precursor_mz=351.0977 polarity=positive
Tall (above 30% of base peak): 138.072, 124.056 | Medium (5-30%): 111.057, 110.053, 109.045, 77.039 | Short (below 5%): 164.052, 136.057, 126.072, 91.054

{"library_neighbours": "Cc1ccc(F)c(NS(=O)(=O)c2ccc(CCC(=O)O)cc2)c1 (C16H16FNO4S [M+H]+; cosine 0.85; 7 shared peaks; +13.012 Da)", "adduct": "[M+H]+", "neutral_mass": "350.0901", "formula": "C17H16F2N2O2S", "fragments": "138.072 C8H9FN+; 124.056 C7H7FN+; 110.053 C7H7F+; 109.045 C7H6F+; 77.039 C6H5+", "diagnostic_ions": "109.045 = fluorobenzyl; 77.039 = phenyl", "smiles": "Cc1ccc(NC(=O)CSCC(=O)Nc2ccccc2F)cc1F", "instrument": "Bruker timsTOF Pro 2", "collision_energy": "60 eV", "ccs": "184.8"}
